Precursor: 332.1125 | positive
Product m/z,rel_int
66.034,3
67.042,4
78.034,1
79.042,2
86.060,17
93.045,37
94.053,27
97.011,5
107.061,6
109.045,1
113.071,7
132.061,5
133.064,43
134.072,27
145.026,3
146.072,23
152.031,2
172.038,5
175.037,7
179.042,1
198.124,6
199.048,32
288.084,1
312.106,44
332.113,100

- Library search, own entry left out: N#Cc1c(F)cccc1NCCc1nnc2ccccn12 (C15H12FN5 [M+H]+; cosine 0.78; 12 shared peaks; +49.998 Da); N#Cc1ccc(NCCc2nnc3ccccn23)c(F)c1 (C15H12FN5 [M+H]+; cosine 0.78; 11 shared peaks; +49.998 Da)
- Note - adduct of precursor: [M+H]+
- neutral_monoisotopic_mass: 331.1045
- Elemental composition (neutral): C16H12F3N5
- What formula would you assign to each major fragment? 312.106 C16H12F2N5+; 199.048 C9H6F3N2+; 146.072 C8H8N3+; 134.072 C7H8N3+; 133.064 C7H7N3+
- Which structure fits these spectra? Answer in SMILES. N#Cc1cc(C(F)(F)F)ccc1NCCc1nnc2ccccn12
- Instrument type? Bruker timsTOF Pro 2
- Energy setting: 20/40/60 eV combined
- CCS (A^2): 170.9
